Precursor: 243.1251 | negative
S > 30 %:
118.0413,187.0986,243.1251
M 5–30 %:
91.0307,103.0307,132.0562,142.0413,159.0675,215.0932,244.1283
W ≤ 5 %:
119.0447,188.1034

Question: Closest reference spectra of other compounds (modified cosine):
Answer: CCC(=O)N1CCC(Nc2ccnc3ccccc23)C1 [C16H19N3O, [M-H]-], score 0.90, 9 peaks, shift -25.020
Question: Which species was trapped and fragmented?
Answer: [M-H]-
Question: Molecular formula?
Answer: C13H16N4O
Question: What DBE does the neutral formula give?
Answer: 8
Question: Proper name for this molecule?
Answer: 5-[(1-propanoylpyrrolidin-3-yl)amino]pyridine-2-carbonitrile
Question: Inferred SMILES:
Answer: CCC(=O)N1CCC(Nc2ccc(C#N)nc2)C1
Question: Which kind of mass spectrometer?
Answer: Bruker timsTOF Pro 2
Question: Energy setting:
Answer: stepped 20/40/60 eV
Question: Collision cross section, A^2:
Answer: 160.7
